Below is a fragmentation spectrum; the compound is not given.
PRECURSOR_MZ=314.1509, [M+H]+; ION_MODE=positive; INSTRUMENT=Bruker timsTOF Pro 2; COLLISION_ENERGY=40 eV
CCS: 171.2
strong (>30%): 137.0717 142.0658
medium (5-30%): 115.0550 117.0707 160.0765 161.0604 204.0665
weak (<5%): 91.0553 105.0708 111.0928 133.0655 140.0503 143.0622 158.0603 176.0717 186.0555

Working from [M+H]+: M = 314.1509 - 1.0073 = 313.1436 Da.
Exam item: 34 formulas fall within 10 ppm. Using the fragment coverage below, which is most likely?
C10H19N9OS +0.9 ppm, 99%
C17H19N3O3 +3.1 ppm, 100%
C11H20N7O2P +6.4 ppm, 99%
C10H16FN9O2 +8.1 ppm, 99%
Result: C17H19N3O3 (+3.1 ppm, RDBE 10). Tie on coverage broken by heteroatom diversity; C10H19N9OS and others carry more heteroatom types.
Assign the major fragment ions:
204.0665 C11H10NO3+, loss of C6H10N2
186.0555 C11H8NO2+, loss of C6H12N2O
161.0604 C10H9O2+, loss of C7H11N3O
160.0765 C10H10NO+, loss of C7H10N2O2
142.0658 C10H8N+, loss of C7H12N2O3
137.0717 C7H9N2O+, loss of C10H11NO2
117.0707 C9H9+, loss of C8H11N3O3
115.0550 C9H7+, loss of C8H13N3O3
We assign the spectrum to 2-(1,3,5-trimethyl-1H-pyrazole-4-carbonyl)-1,2,3,4-tetrahydroisoquinoline-8-carboxylic acid, formula C17H19N3O3, SMILES Cc1nn(C)c(C)c1C(=O)N1CCc2cccc(C(=O)O)c2C1.
